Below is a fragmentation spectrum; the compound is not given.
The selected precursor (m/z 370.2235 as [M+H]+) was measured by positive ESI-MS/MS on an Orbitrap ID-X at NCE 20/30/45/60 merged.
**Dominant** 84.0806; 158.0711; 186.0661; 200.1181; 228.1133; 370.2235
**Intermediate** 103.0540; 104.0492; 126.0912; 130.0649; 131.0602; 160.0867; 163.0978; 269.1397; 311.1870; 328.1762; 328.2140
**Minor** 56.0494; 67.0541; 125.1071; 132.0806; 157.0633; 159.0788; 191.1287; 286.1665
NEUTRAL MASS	369.2165
FRAGMENTS	228.1133 C13H14N3O+; 200.1181 C12H14N3+; 186.0661 C10H8N3O+; 158.0711 C9H8N3+; 84.0806 C5H10N+
FORMULA	C20H27N5O2
RDBE	10
GROUPS	amide; pyridine; piperidine; pyrazole
SMILES	CC(=O)NC1CCCN(C(=O)c2cc(C3CC3)nc3c2cnn3C(C)C)C1
